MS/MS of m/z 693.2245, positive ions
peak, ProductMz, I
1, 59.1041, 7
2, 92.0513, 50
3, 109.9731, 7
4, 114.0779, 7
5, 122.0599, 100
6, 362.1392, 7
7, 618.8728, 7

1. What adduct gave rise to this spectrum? [2M+H]+
2. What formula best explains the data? C18H19ClN2O3
3. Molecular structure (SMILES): COc1cc(C)cnc1C(=O)N1CCC(Oc2ccccc2Cl)C1
4. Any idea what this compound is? 2-[3-(2-chlorophenoxy)pyrrolidine-1-carbonyl]-3-methoxy-5-methylpyridine
5. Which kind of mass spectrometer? Bruker timsTOF Pro 2
6. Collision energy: 60 eV
7. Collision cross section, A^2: 239.7
